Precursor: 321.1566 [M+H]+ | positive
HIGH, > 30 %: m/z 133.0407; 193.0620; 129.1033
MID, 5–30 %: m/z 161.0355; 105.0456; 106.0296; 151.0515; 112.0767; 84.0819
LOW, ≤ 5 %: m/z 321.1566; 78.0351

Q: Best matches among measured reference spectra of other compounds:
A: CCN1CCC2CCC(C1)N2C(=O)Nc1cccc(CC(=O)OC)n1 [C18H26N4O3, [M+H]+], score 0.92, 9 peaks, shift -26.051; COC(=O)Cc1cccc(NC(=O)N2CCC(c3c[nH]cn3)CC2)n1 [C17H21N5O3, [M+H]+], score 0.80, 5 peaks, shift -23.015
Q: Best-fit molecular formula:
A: C15H20N4O4
Q: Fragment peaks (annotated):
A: 193.0620 C9H9N2O3+, 161.0355 C8H5N2O2+, 133.0407 C7H5N2O+, 129.1033 C6H13N2O+, 105.0456 C6H5N2+
Q: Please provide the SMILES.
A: COC(=O)Cc1cccc(NC(=O)N2CCCC(C(N)=O)C2)n1
Q: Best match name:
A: methyl 2-{6-[(3-carbamoylpiperidine-1-carbonyl)amino]pyridin-2-yl}acetate
Q: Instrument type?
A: Bruker timsTOF Pro 2
Q: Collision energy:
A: 20/40/60 eV combined
Q: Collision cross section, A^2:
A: 174.6
